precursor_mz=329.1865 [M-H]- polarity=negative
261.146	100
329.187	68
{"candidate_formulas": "C19H26N2O3 (-1.7 ppm), C10H28FN6O3P (-2.1 ppm), C14H29F3N2OS (-4.5 ppm); 14 CHNOPSFCl formulas within 5 ppm", "formula": "C19H26N2O3", "instrument": "Orbitrap ID-X", "collision_energy": "NCE 20"}
